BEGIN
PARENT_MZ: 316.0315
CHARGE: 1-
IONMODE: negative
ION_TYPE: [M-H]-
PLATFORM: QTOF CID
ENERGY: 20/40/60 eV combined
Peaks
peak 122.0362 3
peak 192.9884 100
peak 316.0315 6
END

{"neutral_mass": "317.0390", "candidate_formulas": "C15H12ClN3OS (-0.6 ppm), C11H10F2N3O4P (+3.4 ppm), C13H11N5OS2 (-5.4 ppm); 69 CHNOPSFCl formulas within 10 ppm", "formula": "C15H12ClN3OS", "smiles": "Cn1cc(NC(=O)c2ccc(-c3ccc(Cl)cc3)s2)cn1", "name": "5-(4-chlorophenyl)-N-(1-methyl-1H-pyrazol-4-yl)thiophene-2-carboxamide"}
